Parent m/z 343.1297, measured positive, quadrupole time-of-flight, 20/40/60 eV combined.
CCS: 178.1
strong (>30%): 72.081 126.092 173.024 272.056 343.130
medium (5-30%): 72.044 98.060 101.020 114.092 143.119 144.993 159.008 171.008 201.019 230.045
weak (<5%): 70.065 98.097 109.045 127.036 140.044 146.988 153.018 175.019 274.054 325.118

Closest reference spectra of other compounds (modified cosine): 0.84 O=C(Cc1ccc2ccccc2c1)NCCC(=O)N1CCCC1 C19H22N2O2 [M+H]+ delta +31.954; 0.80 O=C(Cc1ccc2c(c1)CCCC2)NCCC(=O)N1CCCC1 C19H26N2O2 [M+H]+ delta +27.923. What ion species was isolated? [M+H]+. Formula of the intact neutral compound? C16H20F2N2O2S. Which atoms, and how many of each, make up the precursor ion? C16H21F2N2O2S+. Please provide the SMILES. O=C(CCSc1cc(F)ccc1F)NCCC(=O)N1CCCC1.
